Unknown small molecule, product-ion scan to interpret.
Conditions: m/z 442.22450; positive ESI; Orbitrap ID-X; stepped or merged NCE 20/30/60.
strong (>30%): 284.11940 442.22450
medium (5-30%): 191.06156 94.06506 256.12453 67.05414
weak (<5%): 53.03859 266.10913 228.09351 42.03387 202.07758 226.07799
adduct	[M+H]+
precursor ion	C23H29FN5O3+
fragments	284.11940 C16H15FN3O+; 256.12453 C15H15FN3+; 94.06506 C6H8N+; 67.05414 C5H7+; 53.03859 C4H5+
formula	C23H28FN5O3
groups	amide; aniline nitrogen; carbamate; benzene ring; piperidine; piperazine; aryl fluoride
smiles	CCOC(=O)N1CCN(C(=O)C2CCCN(c3ccc(-c4ccc(F)cc4)nn3)C2)CC1
